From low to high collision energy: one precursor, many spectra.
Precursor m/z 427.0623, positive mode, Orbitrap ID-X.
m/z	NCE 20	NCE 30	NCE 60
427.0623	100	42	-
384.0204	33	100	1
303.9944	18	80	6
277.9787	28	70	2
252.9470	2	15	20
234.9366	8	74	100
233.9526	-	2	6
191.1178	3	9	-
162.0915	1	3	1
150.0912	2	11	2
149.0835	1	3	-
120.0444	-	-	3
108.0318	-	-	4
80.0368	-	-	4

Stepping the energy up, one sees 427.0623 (C16H20IN4O2+) lose its lead to 234.9366 (C5H4IN2O+).
Adduct: [M+H]+
Formula: C16H19IN4O2
Smiles: COc1ccccc1N1CCN(C(=O)c2c(I)cnn2C)CC1
